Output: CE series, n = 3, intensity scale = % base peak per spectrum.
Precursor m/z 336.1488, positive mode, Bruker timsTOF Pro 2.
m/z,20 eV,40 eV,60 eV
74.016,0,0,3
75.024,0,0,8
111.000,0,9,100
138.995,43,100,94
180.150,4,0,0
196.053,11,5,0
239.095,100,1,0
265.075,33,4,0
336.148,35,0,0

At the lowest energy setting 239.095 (C12H16ClN2O+) is the base peak; at the highest, 111.000 (C6H4Cl+) is.
Question: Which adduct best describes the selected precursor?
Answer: [M+H]+
Question: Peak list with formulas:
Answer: 265.075 C13H14ClN2O2+, 239.095 C12H16ClN2O+, 196.053 C10H11ClNO+, 138.995 C7H4ClO+, 111.000 C6H4Cl+
Question: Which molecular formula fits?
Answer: C17H22ClN3O2
Question: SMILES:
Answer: C=C(C)CNC(=O)N1CCCN(C(=O)c2ccc(Cl)cc2)CC1
